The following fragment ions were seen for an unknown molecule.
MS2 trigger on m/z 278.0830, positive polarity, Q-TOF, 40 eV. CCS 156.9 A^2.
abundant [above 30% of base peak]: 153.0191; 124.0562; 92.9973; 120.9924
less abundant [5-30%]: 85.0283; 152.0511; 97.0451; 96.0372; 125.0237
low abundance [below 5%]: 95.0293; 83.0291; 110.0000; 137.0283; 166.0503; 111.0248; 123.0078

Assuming [M+H]+, subtracting the adduct gives 278.0830 - 1.0073 = 277.0757 Da for the neutral.
Accurate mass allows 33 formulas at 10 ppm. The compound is C14H12FNO4 (+2.5 ppm, 9 rings plus double bonds).
Assigned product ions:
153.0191 C7H5O4+, loss of C7H8FN
152.0511 C8H7FNO+, loss of C6H6O3
124.0562 C7H7FN+, loss of C7H6O4
120.9924 C6HO3+, loss of C8H12FNO
97.0451 C6H6F+, loss of C8H7NO4
92.9973 C5HO2+, loss of C9H12FNO2
85.0283 C4H5O2+, loss of C10H8FNO2
Structure: COC(=O)c1coc(C(=O)N(C)c2ccc(F)cc2)c1 (C14H12FNO4).
